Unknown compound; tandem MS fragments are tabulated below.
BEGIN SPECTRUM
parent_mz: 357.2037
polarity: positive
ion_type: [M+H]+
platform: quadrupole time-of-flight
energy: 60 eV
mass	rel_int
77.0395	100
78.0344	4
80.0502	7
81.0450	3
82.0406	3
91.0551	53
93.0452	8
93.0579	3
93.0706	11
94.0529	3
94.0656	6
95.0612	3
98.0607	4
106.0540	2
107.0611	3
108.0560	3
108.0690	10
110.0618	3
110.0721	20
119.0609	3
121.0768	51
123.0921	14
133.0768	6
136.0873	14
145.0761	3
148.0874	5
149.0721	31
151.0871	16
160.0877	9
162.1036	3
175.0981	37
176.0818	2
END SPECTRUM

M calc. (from [M+H]+): 357.2037 - 1.0073 = 356.1964 Da
Elemental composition C18H24N6O2 (+1.0 ppm, RDBE 10), picked from 49 formulas within 10 ppm.
Identify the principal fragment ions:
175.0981 C9H11N4+, loss of C9H14N2O2
151.0871 C8H11N2O+, loss of C10H14N4O
149.0721 C8H9N2O+, loss of C10H16N4O
136.0873 C7H10N3+, loss of C11H15N3O2
123.0921 C7H11N2+, loss of C11H14N4O2
121.0768 C7H9N2+, loss of C11H16N4O2
110.0721 C5H8N3+, loss of C13H17N3O2
The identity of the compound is C1CC1c1n[nH]c(C2CC(OC)CN2C(=O)c2cc(C)nnc2CC)n1, formula C18H24N6O2.
